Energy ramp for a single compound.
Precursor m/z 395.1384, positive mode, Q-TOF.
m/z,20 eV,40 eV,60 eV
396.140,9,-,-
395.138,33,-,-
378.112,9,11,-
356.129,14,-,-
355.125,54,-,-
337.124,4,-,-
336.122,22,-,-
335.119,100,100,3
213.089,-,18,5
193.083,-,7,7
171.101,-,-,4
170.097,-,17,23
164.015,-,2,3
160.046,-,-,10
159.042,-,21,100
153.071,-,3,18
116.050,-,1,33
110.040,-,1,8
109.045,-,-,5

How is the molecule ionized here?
[M+H]+
What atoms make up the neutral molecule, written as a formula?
C20H18F4N2O2
Compound:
2-fluoro-5-{1-[3-(trifluoromethyl)phenyl]cyclopentaneamido}benzamide
Canonical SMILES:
NC(=O)c1cc(NC(=O)C2(c3cccc(C(F)(F)F)c3)CCCC2)ccc1F
